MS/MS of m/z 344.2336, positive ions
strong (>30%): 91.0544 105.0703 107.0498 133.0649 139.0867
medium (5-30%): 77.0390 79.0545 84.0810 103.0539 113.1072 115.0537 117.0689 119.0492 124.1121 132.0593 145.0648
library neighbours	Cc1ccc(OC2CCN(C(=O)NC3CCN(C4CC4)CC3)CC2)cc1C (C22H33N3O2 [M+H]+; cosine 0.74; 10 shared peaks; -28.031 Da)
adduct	[M+H]+
formula	C20H29N3O2
groups	tertiary amine, urea, benzene ring, pyrrolidine
smiles	O=C(NCc1ccccc1OC1CCC1)N1CCC(N2CCCC2)C1
instrument	Bruker timsTOF Pro 2
collision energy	60 eV
ccs	263.0
